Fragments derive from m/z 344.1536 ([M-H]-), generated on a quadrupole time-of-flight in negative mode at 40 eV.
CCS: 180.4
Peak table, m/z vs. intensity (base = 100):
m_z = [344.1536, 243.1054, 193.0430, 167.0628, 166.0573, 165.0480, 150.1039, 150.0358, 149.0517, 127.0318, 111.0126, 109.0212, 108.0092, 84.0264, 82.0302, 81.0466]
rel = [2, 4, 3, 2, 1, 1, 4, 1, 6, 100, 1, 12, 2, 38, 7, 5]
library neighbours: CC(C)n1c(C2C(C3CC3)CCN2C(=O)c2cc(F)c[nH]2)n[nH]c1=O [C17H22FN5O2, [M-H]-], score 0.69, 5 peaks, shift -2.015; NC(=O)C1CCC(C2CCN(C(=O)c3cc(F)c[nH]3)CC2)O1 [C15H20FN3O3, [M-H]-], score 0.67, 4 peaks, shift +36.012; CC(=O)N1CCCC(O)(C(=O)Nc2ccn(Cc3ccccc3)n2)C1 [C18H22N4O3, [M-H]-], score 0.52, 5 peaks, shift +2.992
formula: C17H20FN5O2
rdbe: 10
smiles: c1(C(=O)NC2CCC(=O)N(C3CC3)C2c2ccnn2C)cc(F)c[nH]1
name: N-[(2R,3R)-1-cyclopropyl-2-(1-methyl-1H-pyrazol-5-yl)-6-oxopiperidin-3-yl]-4-fluoro-1H-pyrrole-2-carboxamide
